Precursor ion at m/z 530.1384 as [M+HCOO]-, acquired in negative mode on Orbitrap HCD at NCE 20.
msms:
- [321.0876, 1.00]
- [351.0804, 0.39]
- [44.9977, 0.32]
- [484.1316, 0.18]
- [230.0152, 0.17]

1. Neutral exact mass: 485.1409
2. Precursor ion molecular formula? C28H24N3O6S-
3. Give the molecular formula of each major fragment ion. 484.1316 C27H22N3O4S-; 351.0804 C19H15N2O3S-; 230.0152 C11H6N2O2S-
4. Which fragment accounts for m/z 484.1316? C27H22N3O4S-
5. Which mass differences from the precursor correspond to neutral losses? CH2O2 (formic acid from the adduct) to 484.1316
6. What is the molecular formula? C27H23N3O4S
7. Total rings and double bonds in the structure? 18
8. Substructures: amide; methoxy; thioether; benzene ring; furan; pyrimidine
9. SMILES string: C(c1cccc(OC)c1)n1c(SCC(=O)NCc2ccccc2)nc2c(oc3ccccc32)c1=O
